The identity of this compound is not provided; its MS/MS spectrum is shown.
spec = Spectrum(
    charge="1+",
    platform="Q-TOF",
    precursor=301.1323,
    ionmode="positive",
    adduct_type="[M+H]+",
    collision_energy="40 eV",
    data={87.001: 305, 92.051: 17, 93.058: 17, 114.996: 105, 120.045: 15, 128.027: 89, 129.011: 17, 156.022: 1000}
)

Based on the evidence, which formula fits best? C14H21ClN2O3
Top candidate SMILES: COc1ncc(CN2CC(CO)OC(C)(C)C2)cc1Cl
